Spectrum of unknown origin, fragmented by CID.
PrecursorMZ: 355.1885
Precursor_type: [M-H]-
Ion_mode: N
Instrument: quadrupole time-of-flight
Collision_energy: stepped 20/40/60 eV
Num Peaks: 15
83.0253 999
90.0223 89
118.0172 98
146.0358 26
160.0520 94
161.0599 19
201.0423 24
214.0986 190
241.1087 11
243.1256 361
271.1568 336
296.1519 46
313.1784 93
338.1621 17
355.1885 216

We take [M-H]-, so the intact neutral weighs 355.1885 + 1.0073 = 356.1958 Da.
Elemental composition C18H24N6O2 (-0.8 ppm, RDBE 10), picked from 46 formulas within 10 ppm.
Which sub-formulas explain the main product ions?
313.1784 C16H21N6O-, loss of C2H2O
271.1568 C15H19N4O-, loss of C3H4N2O
243.1256 C13H15N4O-, loss of C5H8N2O
214.0986 C12H12N3O-, loss of C6H11N3O
160.0520 C8H6N3O-, loss of C10H17N3O
90.0223 C5H2N2-, loss of C13H21N4O2
83.0253 C3H3N2O-, loss of C15H20N4O
Which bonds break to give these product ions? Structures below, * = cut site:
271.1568 *CN(CC)C1CCCN(C(=O)c2c[nH]c(C#N)c2)CC1
214.0986 *C1CCCN(C(=O)c2c[nH]c(C#N)c2)CC1
90.0223 *c1c[nH]c(C#N)c1
83.0253 *c1noc(C)n1
Taken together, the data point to n1c(CN(CC)C2CCCN(C(=O)c3c[nH]c(C#N)c3)CC2)noc1C (C18H24N6O2).
Note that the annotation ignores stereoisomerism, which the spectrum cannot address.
